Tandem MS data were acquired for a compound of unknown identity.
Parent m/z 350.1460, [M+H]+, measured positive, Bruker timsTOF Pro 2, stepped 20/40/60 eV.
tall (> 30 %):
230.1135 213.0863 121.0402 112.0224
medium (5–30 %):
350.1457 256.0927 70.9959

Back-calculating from [M+H]+, 350.1460 - 1.0073 yields a neutral mass of 349.1387 Da.
Of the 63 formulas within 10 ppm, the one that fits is C16H20FN5OS (+4.2 ppm, RDBE 9).
Candidate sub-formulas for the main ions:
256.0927 C11H15FN3OS+, loss of C5H6N2
230.1135 C10H17FN3S+, loss of C6H4N2O
213.0863 C10H14FN2S+, loss of C6H7N3O
121.0402 C6H5N2O+, loss of C10H16FN3S
Product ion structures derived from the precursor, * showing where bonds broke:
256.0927 *C(=O)NCC1CC(F)CN1Cc1csc(C)n1
230.1135 *NCC1CC(F)CN1Cc1csc(C)n1
213.0863 *CC1CC(F)CN1Cc1csc(C)n1
121.0402 *C(=O)Nc1cccnc1
We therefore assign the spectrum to C1C(F)CN(Cc2csc(C)n2)C1CNC(=O)Nc1cccnc1, a compound of formula C16H20FN5OS.
